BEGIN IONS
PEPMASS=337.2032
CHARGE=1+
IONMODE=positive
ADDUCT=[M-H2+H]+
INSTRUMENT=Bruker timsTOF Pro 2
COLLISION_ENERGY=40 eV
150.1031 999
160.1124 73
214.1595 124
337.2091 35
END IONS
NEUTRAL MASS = 338.2107
FORMULA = C20H26N4O
PRECURSOR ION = C20H25N4O+
SMILES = Cc1cc(C)c2c(c1)CN(C1CCCN(c3cnn(C)c3)C1=O)CC2
